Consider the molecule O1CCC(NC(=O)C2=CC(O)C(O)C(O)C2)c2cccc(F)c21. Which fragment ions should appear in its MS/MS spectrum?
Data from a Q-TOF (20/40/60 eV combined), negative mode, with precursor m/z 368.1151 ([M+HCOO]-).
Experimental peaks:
    111.025 : 178
    111.045 : 259
    146.025 : 158
    164.052 : 168
    248.073 : 183
    286.088 : 429
    304.098 : 726
    322.109 : 999
